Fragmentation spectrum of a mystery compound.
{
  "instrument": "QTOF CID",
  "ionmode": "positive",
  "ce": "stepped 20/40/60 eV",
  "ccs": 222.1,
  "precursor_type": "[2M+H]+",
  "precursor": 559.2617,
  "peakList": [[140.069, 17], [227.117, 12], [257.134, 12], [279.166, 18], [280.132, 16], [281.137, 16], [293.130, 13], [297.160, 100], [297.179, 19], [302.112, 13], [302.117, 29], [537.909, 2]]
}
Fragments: 140.069 C7H10NO2+
Formula: C15H18FNO3
Smiles: CC(CN(C(=O)Cc1ccccc1F)C1CC1)C(=O)O
Name: 3-[N-cyclopropyl-2-(2-fluorophenyl)acetamido]-2-methylpropanoic acid
